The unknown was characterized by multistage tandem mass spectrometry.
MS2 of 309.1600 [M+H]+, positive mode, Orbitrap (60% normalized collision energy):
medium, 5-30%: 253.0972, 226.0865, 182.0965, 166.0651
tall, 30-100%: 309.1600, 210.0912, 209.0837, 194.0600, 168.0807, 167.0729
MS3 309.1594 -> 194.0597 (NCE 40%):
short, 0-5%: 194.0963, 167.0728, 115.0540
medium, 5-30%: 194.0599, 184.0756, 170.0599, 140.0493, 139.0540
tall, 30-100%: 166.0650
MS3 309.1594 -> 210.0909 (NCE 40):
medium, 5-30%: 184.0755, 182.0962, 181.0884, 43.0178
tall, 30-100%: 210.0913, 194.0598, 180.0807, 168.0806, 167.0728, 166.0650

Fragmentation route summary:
C19H21N2O2+ -(C6H13NO)-> C13H8NO+
C19H21N2O2+ -(C5H9NO)-> C14H12NO+
Empirical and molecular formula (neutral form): C19H20N2O2. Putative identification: N-butyl-2-(5-methylfuran-2-yl)quinoline-4-carboxamide. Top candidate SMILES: CCCCNC(=O)c1cc(-c2ccc(C)o2)nc2ccccc12.
